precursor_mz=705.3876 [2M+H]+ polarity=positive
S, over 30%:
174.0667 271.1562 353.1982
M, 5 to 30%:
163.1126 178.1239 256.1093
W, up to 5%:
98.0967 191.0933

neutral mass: 352.1899
formula: C20H24N4O2
smiles: C1(C)CCN(C(=O)c2cnc3c(c2)c(C)nn3C)C(c2ccc(C)o2)C1
instrument: Bruker timsTOF Pro 2
collision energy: 40 eV
ccs: 267.6
